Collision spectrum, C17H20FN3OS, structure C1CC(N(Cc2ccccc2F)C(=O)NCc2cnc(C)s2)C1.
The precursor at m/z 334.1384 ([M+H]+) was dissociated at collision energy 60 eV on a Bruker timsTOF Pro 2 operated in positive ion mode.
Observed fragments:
>30% | 113.0298 [C5H7NS+]; 155.0278 [C6H7N2OS+]; 109.0452 [C7H6F+]
5-30% | 112.0220 [C5H6NS+]; 70.9953; 86.0060 [C3H4NS+]; 100.0217 [C4H6NS+]; 83.0295; 72.0028; 157.0237
<5% | 86.9904
